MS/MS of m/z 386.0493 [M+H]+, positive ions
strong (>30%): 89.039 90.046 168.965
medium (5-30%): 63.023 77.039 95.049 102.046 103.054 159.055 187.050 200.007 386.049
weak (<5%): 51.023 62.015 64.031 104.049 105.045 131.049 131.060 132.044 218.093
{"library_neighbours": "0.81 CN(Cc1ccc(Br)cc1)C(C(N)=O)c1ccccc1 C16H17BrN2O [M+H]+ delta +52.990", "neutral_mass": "385.0426", "formula": "C18H16BrN3O2", "smiles": "C(=O)(Cc1n[nH]c(=O)c2ccccc12)N(C)Cc1ccccc1Br", "instrument": "Orbitrap ID-X, MSn scans merged into one pseudo-MS2", "collision_energy": "NCE 20/30/40/60 merged"}
